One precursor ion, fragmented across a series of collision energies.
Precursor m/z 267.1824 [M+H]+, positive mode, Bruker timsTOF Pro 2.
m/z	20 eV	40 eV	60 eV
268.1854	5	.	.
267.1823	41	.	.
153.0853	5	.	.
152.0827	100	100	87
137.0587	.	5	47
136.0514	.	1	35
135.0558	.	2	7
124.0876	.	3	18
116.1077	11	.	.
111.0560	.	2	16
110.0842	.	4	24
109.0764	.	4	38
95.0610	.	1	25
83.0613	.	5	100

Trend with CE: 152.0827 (C7H10N3O+) dominant early, 83.0613 (C4H7N2+) dominant late.
Give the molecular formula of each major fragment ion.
152.0827 C7H10N3O+, 136.0514 C6H6N3O+, 124.0876 C6H10N3+, 116.1077 C6H14NO+, 111.0560 C5H7N2O+, 110.0842 C6H10N2+, 109.0764 C6H9N2+, 95.0610 C5H7N2+
Give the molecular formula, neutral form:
C13H22N4O2
Molecular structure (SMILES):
Cc1nn(C)c(C)c1NC(=O)N1CCCOC(C)C1
